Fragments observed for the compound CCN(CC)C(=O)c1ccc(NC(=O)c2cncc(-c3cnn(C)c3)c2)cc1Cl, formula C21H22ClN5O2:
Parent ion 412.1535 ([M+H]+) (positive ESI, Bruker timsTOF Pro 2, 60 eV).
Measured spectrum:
large (30-100%): [158.0718 [C9H8N3+]]
medium (5-30%): [186.0669 [C10H8N3O+] 131.0607]
small (0-5%): [154.9901 104.0494 143.0485 157.0639 [C11H9O+] 117.0447 90.0334 [C6H4N+]]
CCS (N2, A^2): 198.3
